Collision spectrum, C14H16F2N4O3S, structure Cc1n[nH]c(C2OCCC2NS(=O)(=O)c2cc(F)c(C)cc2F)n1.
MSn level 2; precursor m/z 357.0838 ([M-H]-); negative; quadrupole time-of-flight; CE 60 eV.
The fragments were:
107.031:999[C7H4F-] 127.037:844[C7H5F2-] 110.036:444[C4H4N3O-] 82.041:251[C3H4N3-] 77.965:168[NO2S-] 149.052:164 142.048:88 174.048:77 87.024:76[C7H3-] 112.051:69[C4H6N3O-] 206.010:57[C7H6F2NO2S-] 167.094:55[C7H11N4O-] 95.049:42 96.057:35[C4H6N3-] 143.033:34 108.057:32[C5H6N3-]
Collision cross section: 176.4
